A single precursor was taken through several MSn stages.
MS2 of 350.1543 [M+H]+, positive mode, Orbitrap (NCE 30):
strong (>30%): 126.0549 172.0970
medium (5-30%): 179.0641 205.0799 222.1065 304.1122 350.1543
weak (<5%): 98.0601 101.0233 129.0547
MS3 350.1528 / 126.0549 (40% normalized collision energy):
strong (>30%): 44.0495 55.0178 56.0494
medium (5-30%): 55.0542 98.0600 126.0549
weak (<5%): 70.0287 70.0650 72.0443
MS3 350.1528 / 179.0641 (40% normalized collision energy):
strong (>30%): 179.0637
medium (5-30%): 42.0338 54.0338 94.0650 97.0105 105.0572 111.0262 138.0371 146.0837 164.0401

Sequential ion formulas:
C17H24N3O3S+, minus C11H16N2OS gives C6H8NO2+
C17H24N3O3S+, minus C8H13NO3 gives C9H11N2S+
formula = C17H23N3O3S
smiles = CCOC(=O)CCC(=O)NCCn1nc(C)c(-c2ccsc2)c1C
